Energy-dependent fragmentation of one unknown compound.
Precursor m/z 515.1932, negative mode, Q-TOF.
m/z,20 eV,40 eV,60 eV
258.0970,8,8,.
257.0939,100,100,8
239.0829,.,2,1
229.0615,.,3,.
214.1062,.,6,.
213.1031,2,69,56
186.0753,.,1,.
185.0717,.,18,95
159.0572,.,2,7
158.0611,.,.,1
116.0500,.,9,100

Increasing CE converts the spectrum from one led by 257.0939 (C14H13N2O3-) to one led by 116.0500 (C8H6N-).
adduct	[2M-H]-
formula	C14H14N2O3
smiles	O=C(NC1(C(=O)O)CCC1)c1cc2ccccc2[nH]1
name	1-(1H-indole-2-amido)cyclobutane-1-carboxylic acid
